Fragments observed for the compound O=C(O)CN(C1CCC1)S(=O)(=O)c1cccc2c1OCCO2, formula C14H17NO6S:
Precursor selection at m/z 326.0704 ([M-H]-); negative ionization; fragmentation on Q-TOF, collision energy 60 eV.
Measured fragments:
63.9636 2
79.0195 10
91.0194 30
92.0273 35
107.0145 8
109.0306 12
121.0291 4
134.0364 3
135.0454 100
Collision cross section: 166.1
